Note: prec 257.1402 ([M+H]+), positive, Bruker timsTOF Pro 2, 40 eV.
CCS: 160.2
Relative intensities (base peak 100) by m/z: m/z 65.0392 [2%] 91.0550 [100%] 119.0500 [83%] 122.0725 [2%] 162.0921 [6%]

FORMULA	C14H16N4O
SMILES	Cc1ccccc1C(=O)NCCNc1cnccn1
